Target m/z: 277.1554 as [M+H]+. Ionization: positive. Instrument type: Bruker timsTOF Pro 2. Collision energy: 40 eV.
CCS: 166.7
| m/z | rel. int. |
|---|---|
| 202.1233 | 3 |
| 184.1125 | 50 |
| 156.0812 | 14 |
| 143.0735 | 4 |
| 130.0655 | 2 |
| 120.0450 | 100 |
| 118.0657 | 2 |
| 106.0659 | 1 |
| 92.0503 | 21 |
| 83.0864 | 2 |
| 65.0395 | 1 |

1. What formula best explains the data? C15H20N2O3
2. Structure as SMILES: O=C(O)CNC(=O)c1ccccc1NC1CCCCC1
